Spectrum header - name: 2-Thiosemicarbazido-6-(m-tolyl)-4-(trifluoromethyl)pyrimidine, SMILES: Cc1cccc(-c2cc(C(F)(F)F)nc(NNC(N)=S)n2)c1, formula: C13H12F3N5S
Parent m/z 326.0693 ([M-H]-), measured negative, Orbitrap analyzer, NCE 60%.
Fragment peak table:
41.0140;0.09
57.9751;0.89
68.9951;0.07
72.9859;0.67
160.0119;0.10
182.0713;1.00
250.0589;0.03
252.0742;0.35
267.0851;0.13
277.0695;0.21
